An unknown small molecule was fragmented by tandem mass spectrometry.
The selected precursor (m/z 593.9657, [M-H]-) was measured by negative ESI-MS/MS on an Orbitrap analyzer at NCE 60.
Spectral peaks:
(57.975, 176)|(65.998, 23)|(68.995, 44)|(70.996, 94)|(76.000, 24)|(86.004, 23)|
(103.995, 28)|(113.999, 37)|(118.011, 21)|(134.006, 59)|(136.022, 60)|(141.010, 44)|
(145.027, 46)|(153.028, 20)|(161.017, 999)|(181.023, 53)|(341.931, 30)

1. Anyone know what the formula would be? C20H14Cl3F6N3O3S
2. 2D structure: Cc1cc(C2=NOC(c3cc(Cl)c(Cl)c(Cl)c3)(C(F)(F)F)C2)sc1C(=O)NCC(=O)NCC(F)(F)F
3. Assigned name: Lotilaner
